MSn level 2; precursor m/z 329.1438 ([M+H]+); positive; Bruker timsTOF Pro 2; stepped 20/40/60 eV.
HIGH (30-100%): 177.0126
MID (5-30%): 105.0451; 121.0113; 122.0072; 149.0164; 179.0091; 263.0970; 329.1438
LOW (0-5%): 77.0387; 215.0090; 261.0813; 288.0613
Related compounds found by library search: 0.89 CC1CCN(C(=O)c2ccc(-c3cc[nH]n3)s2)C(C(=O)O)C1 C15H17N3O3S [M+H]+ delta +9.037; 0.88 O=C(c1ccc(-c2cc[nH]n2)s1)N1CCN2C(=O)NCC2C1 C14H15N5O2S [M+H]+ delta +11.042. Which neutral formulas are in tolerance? C12H15F3N8 (-2.0 ppm), C17H20N4OS (+2.3 ppm), C14H18F2N4O3 (+5.6 ppm); 49 CHNOPSFCl formulas within 10 ppm. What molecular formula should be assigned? C17H20N4OS. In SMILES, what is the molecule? C#CC(C)(C)N1CCN(C(=O)c2ccc(-c3cc[nH]n3)s2)CC1.
